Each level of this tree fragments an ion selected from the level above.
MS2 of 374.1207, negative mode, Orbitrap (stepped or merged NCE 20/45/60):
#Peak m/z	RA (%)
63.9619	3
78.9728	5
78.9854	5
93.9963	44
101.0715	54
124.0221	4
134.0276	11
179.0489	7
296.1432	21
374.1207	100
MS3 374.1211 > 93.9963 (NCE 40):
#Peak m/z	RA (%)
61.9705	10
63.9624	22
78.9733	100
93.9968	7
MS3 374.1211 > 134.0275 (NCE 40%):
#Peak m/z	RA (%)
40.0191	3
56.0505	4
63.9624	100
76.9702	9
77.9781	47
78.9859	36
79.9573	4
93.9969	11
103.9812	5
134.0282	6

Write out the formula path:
C15H24N3O4S2- -(C14H20N2O2S)-> CH4NO2S-
C15H24N3O4S2- -(C11H16N2O2S)-> C4H8NO2S-
- Determine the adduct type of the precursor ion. [M-H]-
- Assigned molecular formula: C15H25N3O4S2
- SMILES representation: CC(C)(NS(C)(=O)=O)C(=O)NCC(c1cccs1)N1CCOCC1
